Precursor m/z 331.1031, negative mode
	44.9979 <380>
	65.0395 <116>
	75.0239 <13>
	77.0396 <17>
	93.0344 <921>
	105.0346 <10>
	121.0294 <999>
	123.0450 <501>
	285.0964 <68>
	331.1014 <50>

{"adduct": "[M+HCOO]-", "formula": "C13H18O7", "class": "Carbohydrates and carbohydrate conjugates", "np_class": "Shikimates and Phenylpropanoids / Phenolic acids (C6-C1) / Simple phenolic acids", "smiles": "OCc1ccccc1OC1OC(CO)C(O)C(O)C1O", "name": "salicin", "reported_from": "Salix alba, Salix myrsinifolia, Salix caprea, Salix viminalis and 36 more", "instrument": "Orbitrap ID-X, MSn scans merged into one pseudo-MS2", "collision_energy": "stepped or merged NCE 15/20/40/60"}
